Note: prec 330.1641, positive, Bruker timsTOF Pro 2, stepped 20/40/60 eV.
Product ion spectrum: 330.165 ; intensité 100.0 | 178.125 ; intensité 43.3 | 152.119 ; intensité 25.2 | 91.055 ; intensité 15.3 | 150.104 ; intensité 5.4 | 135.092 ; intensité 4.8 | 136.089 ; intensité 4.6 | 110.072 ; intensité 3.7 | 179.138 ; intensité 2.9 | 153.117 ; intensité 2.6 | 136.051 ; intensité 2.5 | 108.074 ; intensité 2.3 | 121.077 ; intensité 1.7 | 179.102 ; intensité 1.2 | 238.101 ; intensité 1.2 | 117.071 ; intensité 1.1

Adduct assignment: [M+H]+. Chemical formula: C18H23N3OS. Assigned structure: CC(SCc1ccccc1)C(=O)Nc1c2c(nn1C)CCCC2.
